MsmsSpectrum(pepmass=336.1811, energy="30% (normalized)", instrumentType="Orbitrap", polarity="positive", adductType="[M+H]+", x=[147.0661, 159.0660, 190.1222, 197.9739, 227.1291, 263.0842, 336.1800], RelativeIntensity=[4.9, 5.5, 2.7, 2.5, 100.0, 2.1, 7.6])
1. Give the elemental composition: C19H21N5O
2. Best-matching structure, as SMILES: c1ccc2oc(N3CCN(c4ncnc5c4CCCC5)CC3)nc2c1
